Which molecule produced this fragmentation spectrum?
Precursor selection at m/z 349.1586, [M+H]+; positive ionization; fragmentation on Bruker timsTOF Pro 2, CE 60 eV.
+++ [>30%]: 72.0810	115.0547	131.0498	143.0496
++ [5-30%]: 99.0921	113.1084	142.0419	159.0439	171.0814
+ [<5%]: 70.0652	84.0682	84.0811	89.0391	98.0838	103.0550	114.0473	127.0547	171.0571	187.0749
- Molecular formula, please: C18H24N2O3S
- Translate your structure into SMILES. C1CN(CC)CCN1S(=O)(=O)c1ccc2cc(OCC)ccc2c1
- Can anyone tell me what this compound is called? 1-[(6-ethoxynaphthalen-2-yl)sulfonyl]-4-ethylpiperazine
